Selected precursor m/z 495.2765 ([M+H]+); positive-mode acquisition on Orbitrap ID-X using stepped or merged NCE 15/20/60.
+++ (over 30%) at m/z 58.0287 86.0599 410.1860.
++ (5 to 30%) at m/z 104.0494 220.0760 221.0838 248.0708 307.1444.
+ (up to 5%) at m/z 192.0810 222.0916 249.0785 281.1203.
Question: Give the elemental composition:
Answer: C31H34N4O2
Question: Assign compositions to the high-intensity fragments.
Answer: 410.1860 C26H24N3O2+; 86.0599 C4H8NO+; 58.0287 C2H4NO+
Question: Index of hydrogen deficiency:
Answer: 17
Question: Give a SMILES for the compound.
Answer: CCN(C)C(=O)c1ccc2c(C(=Nc3ccc(CN4CCCCC4)cc3)c3ccccc3)c(O)[nH]c2c1
